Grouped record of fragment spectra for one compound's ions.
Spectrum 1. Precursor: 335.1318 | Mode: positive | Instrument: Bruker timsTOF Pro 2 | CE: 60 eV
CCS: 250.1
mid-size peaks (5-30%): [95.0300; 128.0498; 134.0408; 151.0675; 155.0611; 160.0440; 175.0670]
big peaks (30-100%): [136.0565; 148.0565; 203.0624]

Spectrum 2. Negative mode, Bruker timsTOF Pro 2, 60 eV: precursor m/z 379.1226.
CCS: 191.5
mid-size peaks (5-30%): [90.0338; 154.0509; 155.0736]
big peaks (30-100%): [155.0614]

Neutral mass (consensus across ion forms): 334.1245 from 335.1318 as [M+H]+; 334.1244 from 379.1226 as [M+HCOO]-
Formula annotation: C16H16F2N4O2. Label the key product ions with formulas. from the [M+HCOO]- precursor, 155.0614 C10H7N2-. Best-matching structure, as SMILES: Cc1c(C(=O)N2CC(F)CC2C(N)=O)cnn1-c1ccccc1F. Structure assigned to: (2S,4R)-4-fluoro-1-[1-(2-fluorophenyl)-5-methyl-1H-pyrazole-4-carbonyl]pyrrolidine-2-carboxamide.
